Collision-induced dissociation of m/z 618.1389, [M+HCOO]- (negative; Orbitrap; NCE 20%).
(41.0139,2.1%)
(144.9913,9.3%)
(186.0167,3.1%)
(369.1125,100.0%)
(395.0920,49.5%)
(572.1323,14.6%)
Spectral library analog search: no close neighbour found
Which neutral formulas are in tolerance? C25H22F3N7O4S (+0.2 ppm), C23H30ClF5N3O2PS (+0.3 ppm), C19H29F6N3O6S2 (+0.9 ppm), C30H22ClF2N5O3 (+4.8 ppm); 336 CHNOPSFCl formulas within 5 ppm
Molecular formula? C25H22F3N7O4S
Product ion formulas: 572.1323 C25H21F3N7O4S-
Assign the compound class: Organonitrogen compounds / Amines
Which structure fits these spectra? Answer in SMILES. c1cc(N(C)c2ccc(NC(=O)Nc3ccc(OC(F)(F)F)cc3)cc2)nc(Nc2cccc(S(N)(=O)=O)c2)n1
